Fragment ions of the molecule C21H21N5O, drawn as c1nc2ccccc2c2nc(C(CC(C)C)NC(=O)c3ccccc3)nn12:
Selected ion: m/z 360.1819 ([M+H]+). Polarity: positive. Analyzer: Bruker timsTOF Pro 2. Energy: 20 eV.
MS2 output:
MZ,Height,annotation
105.0343,105,C7H5O+
122.0607,26,C7H8NO+
239.1295,1000,C14H15N4+
360.1826,663,C21H22N5O+
CCS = 191.3
